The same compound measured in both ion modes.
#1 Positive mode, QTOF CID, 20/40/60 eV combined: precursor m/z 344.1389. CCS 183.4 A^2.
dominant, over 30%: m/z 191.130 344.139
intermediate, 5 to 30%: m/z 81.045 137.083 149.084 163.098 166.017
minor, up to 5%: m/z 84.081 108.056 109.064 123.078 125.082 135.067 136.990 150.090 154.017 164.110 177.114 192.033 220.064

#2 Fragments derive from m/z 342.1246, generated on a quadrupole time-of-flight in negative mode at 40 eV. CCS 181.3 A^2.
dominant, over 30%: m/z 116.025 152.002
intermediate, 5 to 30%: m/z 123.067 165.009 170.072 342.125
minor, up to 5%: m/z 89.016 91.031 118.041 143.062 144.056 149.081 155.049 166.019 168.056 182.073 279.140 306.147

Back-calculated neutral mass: 343.1316 from 344.1389 as [M+H]+; 343.1319 from 342.1246 as [M-H]-.
Q: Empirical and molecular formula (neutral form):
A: C16H18ClN7
Q: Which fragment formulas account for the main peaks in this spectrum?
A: from the [M-H]- precursor, 170.072 C10H8N3-, 165.009 C7H4ClN3-, 152.002 C6H3ClN3-, 123.067 C5H7N4-, 116.025 C6H2N3-
Q: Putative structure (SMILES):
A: n1cnc(N2CCCC2CNc2ncc(C#N)cc2Cl)cc1NC
